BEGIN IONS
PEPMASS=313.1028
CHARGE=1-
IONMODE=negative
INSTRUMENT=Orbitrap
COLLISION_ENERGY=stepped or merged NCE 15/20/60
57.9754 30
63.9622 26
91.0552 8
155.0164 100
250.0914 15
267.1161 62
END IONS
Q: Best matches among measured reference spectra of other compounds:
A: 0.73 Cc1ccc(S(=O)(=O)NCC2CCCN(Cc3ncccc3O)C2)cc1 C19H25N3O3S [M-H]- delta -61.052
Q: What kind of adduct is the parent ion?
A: [M-H]-
Q: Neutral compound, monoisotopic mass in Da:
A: 314.1089
Q: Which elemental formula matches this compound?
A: C17H18N2O2S
Q: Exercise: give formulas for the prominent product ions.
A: 91.0552 C7H7-; 63.9622 O2S-
Q: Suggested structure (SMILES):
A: Cc1ccc(S(=O)(=O)NN=C(c2ccccc2)C2CC2)cc1
